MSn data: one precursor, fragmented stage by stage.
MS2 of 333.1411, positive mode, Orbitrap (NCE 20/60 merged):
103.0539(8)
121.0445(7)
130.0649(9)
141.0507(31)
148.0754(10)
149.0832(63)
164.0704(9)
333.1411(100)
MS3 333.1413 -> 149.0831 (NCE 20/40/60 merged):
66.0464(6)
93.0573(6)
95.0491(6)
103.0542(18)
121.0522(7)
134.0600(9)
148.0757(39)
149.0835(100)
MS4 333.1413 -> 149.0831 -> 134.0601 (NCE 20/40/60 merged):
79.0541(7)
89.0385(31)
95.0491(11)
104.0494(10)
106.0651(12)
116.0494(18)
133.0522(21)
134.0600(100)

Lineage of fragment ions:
C18H19F2N2O2+ -(C9H8F2NO)-> C9H11NO+ -(CH3)-> C8H8NO+
- Adduct: [M+H]+
- Assigned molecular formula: C18H18F2N2O2
- Structural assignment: C1CCCc2c(C(=O)NCCc3cccc(F)c3F)cc(=O)[nH]c21
